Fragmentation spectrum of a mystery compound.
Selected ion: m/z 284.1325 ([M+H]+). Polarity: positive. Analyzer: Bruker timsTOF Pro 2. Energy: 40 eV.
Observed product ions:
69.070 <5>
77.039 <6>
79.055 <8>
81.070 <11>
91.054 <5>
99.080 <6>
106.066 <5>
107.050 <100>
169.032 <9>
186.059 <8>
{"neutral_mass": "283.1242", "fragments": "186.059 C8H12NO2S+; 169.032 C8H9O2S+; 99.080 C6H11O+; 81.070 C6H9+; 79.055 C6H7+", "formula": "C14H21NO3S", "groups": "secondary amine; benzene ring", "smiles": "C1COCC(C)C1NCc1ccc(S(C)(=O)=O)cc1"}
